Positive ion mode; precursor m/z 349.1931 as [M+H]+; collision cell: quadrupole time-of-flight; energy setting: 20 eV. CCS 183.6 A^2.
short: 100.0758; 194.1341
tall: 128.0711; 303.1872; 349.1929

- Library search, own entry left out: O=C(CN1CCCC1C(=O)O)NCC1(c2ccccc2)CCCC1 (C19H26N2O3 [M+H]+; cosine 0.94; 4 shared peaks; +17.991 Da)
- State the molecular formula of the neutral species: C19H25FN2O3
- Identify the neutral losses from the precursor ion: CH2O2 (formic acid (or H2O + CO)) to 303.1872
- Which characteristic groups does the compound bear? carboxylic acid, amide, tertiary amine, benzene ring, pyrrolidine, aryl fluoride
- What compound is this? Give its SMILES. O=C(CN1CCCC1C(=O)O)NCC1(c2ccc(F)cc2)CCCC1
